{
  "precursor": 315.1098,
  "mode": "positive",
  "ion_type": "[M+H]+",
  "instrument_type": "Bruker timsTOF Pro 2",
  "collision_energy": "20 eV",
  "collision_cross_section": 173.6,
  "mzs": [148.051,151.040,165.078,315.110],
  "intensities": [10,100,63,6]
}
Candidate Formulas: C15H20ClFN2S (+1.7 ppm), C12H21ClF2N2OS (-1.9 ppm), C15H14N4O4 (+3.2 ppm), C12H24ClFN2S2 (-9.0 ppm); 53 CHNOPSFCl formulas within 10 ppm
Formula: C15H14N4O4
Rdbe: 11
Groups: amide; phenol; methoxy; benzene ring; furan
Smiles: COc1ccc(C(=O)NCc2nc(-c3ccco3)n[nH]2)c(O)c1
